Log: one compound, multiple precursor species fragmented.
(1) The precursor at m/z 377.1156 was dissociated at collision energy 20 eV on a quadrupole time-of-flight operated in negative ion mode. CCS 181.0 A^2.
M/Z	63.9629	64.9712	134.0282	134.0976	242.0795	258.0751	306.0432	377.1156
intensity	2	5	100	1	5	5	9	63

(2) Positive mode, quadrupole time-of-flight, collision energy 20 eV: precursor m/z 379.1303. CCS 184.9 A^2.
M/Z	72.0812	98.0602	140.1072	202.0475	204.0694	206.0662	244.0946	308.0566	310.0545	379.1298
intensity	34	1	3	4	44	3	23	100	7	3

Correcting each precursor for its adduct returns 378.1229 from 377.1156 as [M-H]-; 378.1230 from 379.1303 as [M+H]+.
- Best-fit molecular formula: C16H21F3N2O3S
- Main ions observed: from the [M+H]+ precursor, 308.0566 C12H13F3NO3S+; 244.0946 C12H13F3NO+; 204.0694 C8H14NO3S+; 202.0475 C9H7F3NO+; 72.0812 C4H10N+
- Report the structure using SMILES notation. Cc1cc(NC(=O)CCCS(=O)(=O)N2CCCC2)cc(C(F)(F)F)c1
- Which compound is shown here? N-[3-methyl-5-(trifluoromethyl)phenyl]-4-(pyrrolidine-1-sulfonyl)butanamide
